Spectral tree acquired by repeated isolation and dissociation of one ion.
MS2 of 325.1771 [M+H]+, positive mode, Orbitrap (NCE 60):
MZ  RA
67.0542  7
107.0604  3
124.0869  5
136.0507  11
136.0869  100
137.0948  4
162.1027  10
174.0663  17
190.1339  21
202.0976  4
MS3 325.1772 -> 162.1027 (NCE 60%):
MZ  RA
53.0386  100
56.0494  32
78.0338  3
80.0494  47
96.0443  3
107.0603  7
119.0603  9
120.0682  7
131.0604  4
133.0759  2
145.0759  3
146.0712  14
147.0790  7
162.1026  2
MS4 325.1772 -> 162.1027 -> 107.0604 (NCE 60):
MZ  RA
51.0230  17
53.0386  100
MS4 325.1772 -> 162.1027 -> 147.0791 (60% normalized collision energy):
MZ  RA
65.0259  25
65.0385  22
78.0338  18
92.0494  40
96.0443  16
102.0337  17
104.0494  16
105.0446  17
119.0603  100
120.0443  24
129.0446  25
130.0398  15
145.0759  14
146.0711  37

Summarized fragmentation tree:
C17H21N6O+ -(C8H9N3O)-> C9H12N3+ -(C3H5N)-> C6H7N2+
C17H21N6O+ -(C8H9N3O)-> C9H12N3+ -(CH3)-> C8H9N3+
formula	C17H20N6O
smiles	CCc1cc(N2CCC(n3c(=O)[nH]c4cccnc43)CC2)ncn1
